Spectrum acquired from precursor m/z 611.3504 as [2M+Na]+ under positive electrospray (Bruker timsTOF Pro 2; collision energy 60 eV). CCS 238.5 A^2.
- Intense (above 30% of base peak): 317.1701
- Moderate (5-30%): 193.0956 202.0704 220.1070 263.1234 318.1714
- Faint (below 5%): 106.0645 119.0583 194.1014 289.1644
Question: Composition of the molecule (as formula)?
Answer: C13H22N6O2
Question: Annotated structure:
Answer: CC1COCCCN1C(=O)NCc1nnnn1CC1CC1
Question: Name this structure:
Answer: N-{[1-(cyclopropylmethyl)-1H-1,2,3,4-tetrazol-5-yl]methyl}-3-methyl-1,4-oxazepane-4-carboxamide
